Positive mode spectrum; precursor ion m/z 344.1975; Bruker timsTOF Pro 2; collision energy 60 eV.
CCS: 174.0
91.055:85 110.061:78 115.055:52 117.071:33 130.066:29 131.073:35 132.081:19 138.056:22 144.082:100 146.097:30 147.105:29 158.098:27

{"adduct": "[M+H]+", "formula": "C19H25N3O3", "smiles": "Cc1noc(C)c1CC(=O)NCC1OCCN(C)C1c1ccccc1"}
